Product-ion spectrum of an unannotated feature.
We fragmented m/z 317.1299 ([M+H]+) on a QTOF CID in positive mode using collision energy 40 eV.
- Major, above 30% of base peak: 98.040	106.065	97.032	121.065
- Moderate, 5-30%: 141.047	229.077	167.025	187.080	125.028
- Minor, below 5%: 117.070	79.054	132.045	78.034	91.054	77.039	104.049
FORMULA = C17H17FN2O3
GROUPS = ester, amide, methoxy, benzene ring, pyridine, aryl fluoride
SMILES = COC(=O)C(C)C(NC(=O)c1ccncc1F)c1ccccc1
